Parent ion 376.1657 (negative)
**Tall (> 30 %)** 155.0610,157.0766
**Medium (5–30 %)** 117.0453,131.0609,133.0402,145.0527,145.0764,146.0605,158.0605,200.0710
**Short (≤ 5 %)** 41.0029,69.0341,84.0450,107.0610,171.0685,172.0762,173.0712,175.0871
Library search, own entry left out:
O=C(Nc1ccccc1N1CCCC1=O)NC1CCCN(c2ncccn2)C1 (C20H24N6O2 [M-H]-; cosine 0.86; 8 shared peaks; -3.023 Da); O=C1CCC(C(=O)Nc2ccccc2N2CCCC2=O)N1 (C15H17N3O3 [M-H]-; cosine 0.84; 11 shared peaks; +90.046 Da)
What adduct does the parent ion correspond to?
[M-H]-
What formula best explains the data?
C22H23N3O3
Which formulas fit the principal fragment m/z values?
158.0605 C10H8NO-, 157.0766 C10H9N2-, 155.0610 C10H7N2-
Identify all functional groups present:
amide; lactam; benzene ring
Predicted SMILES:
c1ccc(NC(=O)CCCc2ccc3c(c2)CC(=O)N3)c(N2CCCC2=O)c1
Instrument:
Orbitrap ID-X
Collision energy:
NCE 60%
